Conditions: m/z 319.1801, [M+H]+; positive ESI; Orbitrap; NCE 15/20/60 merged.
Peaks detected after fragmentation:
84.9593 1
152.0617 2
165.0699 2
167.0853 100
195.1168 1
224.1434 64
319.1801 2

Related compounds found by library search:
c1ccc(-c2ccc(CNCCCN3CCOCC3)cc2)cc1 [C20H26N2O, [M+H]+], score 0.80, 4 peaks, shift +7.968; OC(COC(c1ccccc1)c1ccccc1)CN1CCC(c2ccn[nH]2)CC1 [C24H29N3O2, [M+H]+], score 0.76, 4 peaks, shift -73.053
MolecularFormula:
C21H22N2O
Degree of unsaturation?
12
Enter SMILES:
CC(CNCc1ccc(-c2ccccc2)cc1)Oc1ccccn1
